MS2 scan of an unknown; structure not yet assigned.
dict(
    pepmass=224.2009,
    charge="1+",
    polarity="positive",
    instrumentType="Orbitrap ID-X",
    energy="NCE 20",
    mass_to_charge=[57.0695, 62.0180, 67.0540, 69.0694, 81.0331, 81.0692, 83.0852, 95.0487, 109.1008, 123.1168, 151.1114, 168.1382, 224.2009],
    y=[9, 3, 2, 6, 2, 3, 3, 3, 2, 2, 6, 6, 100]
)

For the [M+H]+ case the neutral comes to 224.2009 - 1.0073 = 223.1936 Da.
No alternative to C14H25NO lies within 5 ppm; its error is 0.0 ppm and RDBE is 3.
Fragment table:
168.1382 C10H18NO+, loss of butene (C4H8)
151.1114 C10H15O+, loss of C4H11N
95.0487 C6H7O+, loss of C8H19N
81.0692 C6H9+, loss of C8H17NO
69.0694 C5H9+, loss of C9H17NO
57.0695 C4H9+, loss of C10H17NO; butyl cation
Product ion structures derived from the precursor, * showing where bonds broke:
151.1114 *C(=O)C=CC=CCCCCC
95.0487 *CC=CC=CC(*)=O
69.0694 *CCCCC
The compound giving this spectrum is Pellitorine, C14H25NO, SMILES C(C)(C)CNC(=O)C=CC=CCCCCC.
Positional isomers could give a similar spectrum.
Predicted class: Lipids and lipid-like molecules > Fatty Acyls
Taxa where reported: Piper longum, Zanthoxylum gilletii, Piper nigrum, among others
